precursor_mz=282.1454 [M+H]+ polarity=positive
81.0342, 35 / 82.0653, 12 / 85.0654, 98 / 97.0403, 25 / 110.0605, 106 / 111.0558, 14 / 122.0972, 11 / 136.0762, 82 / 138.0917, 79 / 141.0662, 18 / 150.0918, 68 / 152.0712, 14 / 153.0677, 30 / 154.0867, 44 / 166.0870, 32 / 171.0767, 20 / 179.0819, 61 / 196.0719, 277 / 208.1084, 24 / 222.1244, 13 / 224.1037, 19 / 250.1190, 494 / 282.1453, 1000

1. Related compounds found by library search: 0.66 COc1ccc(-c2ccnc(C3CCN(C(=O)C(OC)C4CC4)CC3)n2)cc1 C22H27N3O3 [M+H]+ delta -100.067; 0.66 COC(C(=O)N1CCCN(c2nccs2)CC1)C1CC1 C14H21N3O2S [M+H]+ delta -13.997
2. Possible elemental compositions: C13H25ClFNS (+0.3 ppm), C13H19N3O4 (+2.0 ppm), C14H15N7 (-2.7 ppm), C16H18F3N (-3.6 ppm), C13H22ClF2NO (+8.3 ppm); 17 CHNOPSFCl formulas within 10 ppm
3. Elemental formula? C13H19N3O4
4. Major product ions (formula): 250.1190 C12H16N3O3+; 196.0719 C8H10N3O3+; 154.0867 C8H12NO2+; 150.0918 C9H12NO+; 138.0917 C8H12NO+; 136.0762 C8H10NO+; 110.0605 C6H8NO+; 85.0654 C5H9O+
5. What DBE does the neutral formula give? 6
6. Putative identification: 2-cyclopropyl-2-methoxy-1-{3-[(5-methyl-1,3,4-oxadiazol-2-yl)methoxy]azetidin-1-yl}ethan-1-one
7. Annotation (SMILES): COC(C(=O)N1CC(OCc2nnc(C)o2)C1)C1CC1
8. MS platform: Bruker timsTOF Pro 2
9. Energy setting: 20 eV
10. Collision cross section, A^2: 161.6
